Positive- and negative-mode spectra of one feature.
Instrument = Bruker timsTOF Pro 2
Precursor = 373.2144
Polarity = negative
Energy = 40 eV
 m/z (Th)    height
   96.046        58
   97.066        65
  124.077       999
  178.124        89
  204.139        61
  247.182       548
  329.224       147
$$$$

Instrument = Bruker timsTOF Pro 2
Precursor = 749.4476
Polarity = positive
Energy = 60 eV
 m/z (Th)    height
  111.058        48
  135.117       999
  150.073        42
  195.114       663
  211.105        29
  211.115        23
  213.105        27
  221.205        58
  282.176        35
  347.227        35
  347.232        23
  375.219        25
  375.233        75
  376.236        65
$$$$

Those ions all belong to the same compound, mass 374.2217 from 373.2144 as [M-H]-; 374.2202 from 749.4476 as [2M+H]+.
So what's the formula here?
C21H30N2O4
What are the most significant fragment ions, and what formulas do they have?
from the [M-H]- precursor, 329.224 C20H29N2O2-, 247.182 C15H23N2O-, 204.139 C13H18NO-, 178.124 C11H16NO-, 124.077 C7H10NO-
Suggested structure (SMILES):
C1C2CC3CC1CC(C(=O)N1CCN(C(=O)C4(C(=O)O)CCC4)CC1)(C2)C3
